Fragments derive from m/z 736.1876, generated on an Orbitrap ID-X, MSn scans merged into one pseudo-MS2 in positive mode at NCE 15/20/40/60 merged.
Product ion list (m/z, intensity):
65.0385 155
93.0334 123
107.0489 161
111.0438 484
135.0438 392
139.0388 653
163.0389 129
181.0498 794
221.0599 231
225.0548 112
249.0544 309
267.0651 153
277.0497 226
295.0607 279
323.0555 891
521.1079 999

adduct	[M+NH4]+
neutral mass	718.1534
precursor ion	C36H34NO16+
fragments	521.1079 C27H21O11+, 323.0555 C18H11O6+, 181.0498 C9H9O4+
diagnostic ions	107.0489 = hydroxybenzyl
formula	C36H30O16
rdbe	22
class	2-arylbenzofuran flavonoids
np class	Shikimates and Phenylpropanoids > Lignans
groups	carboxylic acid; ester; phenol; benzene ring
smiles	O=C(C=Cc1ccc(O)c2c1C(C(=O)OC(Cc1ccc(O)c(O)c1)C(=O)O)C(c1ccc(O)c(O)c1)O2)OC(Cc1ccc(O)c(O)c1)C(=O)O
name	Salvianolic acid B
